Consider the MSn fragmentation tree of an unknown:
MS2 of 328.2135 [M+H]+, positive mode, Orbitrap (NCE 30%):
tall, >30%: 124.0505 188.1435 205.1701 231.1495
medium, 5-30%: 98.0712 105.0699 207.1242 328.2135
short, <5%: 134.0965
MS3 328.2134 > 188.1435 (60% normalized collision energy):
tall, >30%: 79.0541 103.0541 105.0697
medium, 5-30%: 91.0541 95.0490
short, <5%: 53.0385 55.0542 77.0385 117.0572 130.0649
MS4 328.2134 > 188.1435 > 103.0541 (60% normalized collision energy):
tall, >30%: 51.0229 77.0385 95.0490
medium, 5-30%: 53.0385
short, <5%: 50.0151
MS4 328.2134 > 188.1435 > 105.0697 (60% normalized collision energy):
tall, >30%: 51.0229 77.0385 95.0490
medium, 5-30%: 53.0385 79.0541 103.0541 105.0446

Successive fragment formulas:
C18H26N5O+ -(C5H8N4O)-> C13H18N+ -(C5H11N)-> C8H7+
C18H26N5O+ -(C5H8N4O)-> C13H18N+ -(C5H9N)-> C8H9+
Formula: C18H25N5O
Smiles: Cn1ccc(NC(=O)NC2CCN(CCc3ccccc3)CC2)n1
